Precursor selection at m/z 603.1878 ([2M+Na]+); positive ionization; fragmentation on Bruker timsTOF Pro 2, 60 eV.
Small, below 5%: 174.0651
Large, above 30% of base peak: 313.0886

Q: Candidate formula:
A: C11H13F3N4O2
Q: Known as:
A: 1-methyl-N-[2-oxo-1-(2,2,2-trifluoroethyl)pyrrolidin-3-yl]-1H-imidazole-4-carboxamide
Q: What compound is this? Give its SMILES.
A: Cn1cnc(C(=O)NC2CCN(CC(F)(F)F)C2=O)c1
